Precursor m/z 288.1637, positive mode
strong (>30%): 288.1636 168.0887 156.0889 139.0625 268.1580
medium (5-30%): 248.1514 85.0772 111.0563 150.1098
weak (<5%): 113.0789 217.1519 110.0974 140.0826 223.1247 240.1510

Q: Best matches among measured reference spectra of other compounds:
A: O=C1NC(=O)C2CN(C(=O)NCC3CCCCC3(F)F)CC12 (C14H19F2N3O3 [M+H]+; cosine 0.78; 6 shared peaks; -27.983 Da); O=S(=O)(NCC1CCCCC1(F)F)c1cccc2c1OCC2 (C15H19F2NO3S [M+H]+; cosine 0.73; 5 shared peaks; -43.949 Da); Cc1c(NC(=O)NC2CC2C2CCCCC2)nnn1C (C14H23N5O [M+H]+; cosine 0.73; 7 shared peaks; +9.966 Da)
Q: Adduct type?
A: [M+H]+
Q: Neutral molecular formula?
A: C12H19F2N5O
Q: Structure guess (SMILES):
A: Cc1c(NC(=O)NCC2CCCCC2(F)F)nnn1C
Q: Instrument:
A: Bruker timsTOF Pro 2
Q: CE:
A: 20 eV
Q: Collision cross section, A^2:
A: 165.6
